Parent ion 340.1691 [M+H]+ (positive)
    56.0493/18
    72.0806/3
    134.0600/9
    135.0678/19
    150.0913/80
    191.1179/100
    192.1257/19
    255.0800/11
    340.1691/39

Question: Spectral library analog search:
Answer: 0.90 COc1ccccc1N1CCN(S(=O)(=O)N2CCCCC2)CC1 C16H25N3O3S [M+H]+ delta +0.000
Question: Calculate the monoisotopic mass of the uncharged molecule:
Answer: 339.1617
Question: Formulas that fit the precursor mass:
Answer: C16H25N3O3S (+0.5 ppm), C17H18FN7 (+3.1 ppm), C10H26N7O2PS (+3.5 ppm), C11H20F3N7O2 (-3.6 ppm), C13H23F6NO2 (-4.3 ppm); 21 CHNOPSFCl formulas within 5 ppm
Question: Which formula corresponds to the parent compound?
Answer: C16H25N3O3S
Question: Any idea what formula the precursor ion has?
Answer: C16H26N3O3S+
Question: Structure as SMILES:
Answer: COc1ccccc1N1CCN(S(=O)(=O)N2CCC(C)C2)CC1
Question: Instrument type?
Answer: Orbitrap ID-X
Question: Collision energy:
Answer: stepped or merged NCE 20/30/60
